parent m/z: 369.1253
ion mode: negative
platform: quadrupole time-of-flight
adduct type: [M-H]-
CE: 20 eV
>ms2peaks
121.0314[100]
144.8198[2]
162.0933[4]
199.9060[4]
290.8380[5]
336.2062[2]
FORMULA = C20H19FN2O4
SMILES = O=C(C1CC(=O)N(c2ccc(F)cc2)C1)N1CCOc2cc(O)ccc2C1
